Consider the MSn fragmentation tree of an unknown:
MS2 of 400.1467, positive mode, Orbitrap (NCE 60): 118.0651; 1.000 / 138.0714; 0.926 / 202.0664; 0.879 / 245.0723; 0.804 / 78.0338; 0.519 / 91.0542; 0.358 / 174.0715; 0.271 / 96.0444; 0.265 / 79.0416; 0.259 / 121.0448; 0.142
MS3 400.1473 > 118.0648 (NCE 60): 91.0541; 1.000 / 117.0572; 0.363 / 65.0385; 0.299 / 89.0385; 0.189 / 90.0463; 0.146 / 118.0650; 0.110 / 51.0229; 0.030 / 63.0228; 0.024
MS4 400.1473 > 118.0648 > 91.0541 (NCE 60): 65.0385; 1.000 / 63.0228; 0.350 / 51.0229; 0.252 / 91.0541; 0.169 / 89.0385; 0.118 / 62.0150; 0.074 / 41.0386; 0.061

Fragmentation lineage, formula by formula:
C21H20F2N3O3+ -(C13H12F2N2O3)-> C8H8N+ -(CHN)-> C7H7+
{"adduct": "[M+H]+", "formula": "C21H19F2N3O3", "smiles": "c1ccncc1Oc1ccc(CNC(=O)NCC(O)c2ccc(F)cc2)cc1F"}
